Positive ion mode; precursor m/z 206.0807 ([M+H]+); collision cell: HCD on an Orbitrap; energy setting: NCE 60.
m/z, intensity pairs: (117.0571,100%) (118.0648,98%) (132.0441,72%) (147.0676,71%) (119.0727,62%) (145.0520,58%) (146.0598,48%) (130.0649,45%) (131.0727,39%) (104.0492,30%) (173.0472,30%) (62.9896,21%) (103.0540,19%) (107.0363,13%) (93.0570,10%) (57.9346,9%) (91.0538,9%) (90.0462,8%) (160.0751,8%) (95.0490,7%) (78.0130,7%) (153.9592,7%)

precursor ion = C11H12NO3+
fragments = 147.0676 C9H9NO+; 132.0441 C8H6NO+; 119.0727 C8H9N+; 118.0648 C8H8N+; 117.0571 C8H7N+
neutral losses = C3H6O2 (C3H6O2 (methyl acetate or propionic acid)) to 132.0441
diagnostic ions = 130.0649 = indolylmethyl (quinolinium)
formula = C11H11NO3
smiles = COc1ccc2[nH]c(C)c(C(=O)O)c2c1
